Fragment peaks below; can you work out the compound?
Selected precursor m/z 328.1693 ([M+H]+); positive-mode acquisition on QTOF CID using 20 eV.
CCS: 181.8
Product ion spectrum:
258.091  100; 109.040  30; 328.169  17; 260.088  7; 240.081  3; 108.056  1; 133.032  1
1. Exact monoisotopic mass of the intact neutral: 327.1617
2. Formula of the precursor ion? C15H26N3O3S+
3. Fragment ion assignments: 258.091 C10H16N3O3S+, 109.040 C5H5N2O+
4. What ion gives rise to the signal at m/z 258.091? C10H16N3O3S+
5. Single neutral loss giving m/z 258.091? C5H10
6. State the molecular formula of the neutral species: C15H25N3O3S
7. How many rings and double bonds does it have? 5
8. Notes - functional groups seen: amide, pyrazole
9. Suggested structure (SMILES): O=C(NC1CCS(=O)(=O)CC1)c1cc(C)nn1C(CC)CC
10. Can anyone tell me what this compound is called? N-(1,1-dioxo-1lambda6-thian-4-yl)-3-methyl-1-(pentan-3-yl)-1H-pyrazole-5-carboxamide
